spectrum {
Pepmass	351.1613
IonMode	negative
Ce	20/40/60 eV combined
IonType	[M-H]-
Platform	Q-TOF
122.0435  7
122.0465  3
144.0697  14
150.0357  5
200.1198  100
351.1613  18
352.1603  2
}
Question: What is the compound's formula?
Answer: C20H21FN4O
Question: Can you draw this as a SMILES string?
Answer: c1cc(F)ccc1CNC(=O)Nc1c(C)nn(-c2ccc(C)cc2)c1C
